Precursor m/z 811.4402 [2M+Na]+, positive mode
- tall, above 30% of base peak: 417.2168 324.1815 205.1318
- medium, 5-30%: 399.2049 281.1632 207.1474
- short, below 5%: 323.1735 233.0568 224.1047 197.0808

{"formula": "C24H30N2O3", "fragments": "399.2049 C24H28N2NaO2+; 281.1632 C16H22N2NaO+; 233.0568 C14H10NaO2+; 207.1474 C10H20N2NaO+; 205.1318 C10H18N2NaO+", "groups": "amide, benzene ring, piperidine", "smiles": "CCCCC(=O)NC1CCN(C(=O)C(Oc2ccccc2)c2ccccc2)CC1", "instrument": "Bruker timsTOF Pro 2", "collision_energy": "60 eV", "ccs": "288.6"}
